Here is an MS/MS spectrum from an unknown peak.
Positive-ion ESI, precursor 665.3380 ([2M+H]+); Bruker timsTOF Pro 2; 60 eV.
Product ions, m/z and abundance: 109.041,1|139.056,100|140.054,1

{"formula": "C17H21FN4O2", "smiles": "COc1ccc(CN2CCN(C(=O)c3cnn(C)c3)CC2)cc1F"}
